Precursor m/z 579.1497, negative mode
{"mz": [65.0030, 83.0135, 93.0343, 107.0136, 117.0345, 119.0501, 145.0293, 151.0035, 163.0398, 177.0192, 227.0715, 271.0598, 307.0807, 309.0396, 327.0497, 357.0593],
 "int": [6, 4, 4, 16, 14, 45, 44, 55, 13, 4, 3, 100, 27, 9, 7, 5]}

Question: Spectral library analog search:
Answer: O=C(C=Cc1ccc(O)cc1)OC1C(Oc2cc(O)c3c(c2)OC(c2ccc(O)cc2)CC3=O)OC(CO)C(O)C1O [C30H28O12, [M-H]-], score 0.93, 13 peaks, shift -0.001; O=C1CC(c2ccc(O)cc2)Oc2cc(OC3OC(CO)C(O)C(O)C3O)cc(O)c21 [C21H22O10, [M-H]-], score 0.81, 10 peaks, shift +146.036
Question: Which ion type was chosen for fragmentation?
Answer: [M-H]-
Question: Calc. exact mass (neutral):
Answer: 580.1581
Question: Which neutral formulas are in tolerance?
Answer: C30H28O12 (-1.9 ppm), C28H27ClFN6O3P (+2.6 ppm), C15H30Cl2F4N8O7 (+3.3 ppm), C29H26F2N4O5S (-3.8 ppm); 411 CHNOPSFCl formulas within 5 ppm
Question: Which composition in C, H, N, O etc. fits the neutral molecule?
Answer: C30H28O12
Question: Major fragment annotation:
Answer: 271.0598 C15H11O5-, 151.0035 C7H3O4-, 119.0501 C8H7O-
Question: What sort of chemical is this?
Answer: Flavonoids / Flavonoid glycosides
Question: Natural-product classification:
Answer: Shikimates and Phenylpropanoids; Flavonoids
Question: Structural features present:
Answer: ester; ketone; phenol; alcohol; benzene ring
Question: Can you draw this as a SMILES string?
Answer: O=C(C=Cc1ccc(O)cc1)OC1C(O)C(CO)OC(Oc2cc(O)c3c(c2)OC(c2ccc(O)cc2)CC3=O)C1O
Question: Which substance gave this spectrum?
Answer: 7-[3-O-(4-Hydroxycinnamoyl)-beta-D-glucopyranosyloxy]-4',5-dihydroxyflavanone
Question: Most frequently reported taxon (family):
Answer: Euphorbiaceae
Question: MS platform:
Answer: Orbitrap ID-X
Question: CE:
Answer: merged NCE 20/30/60
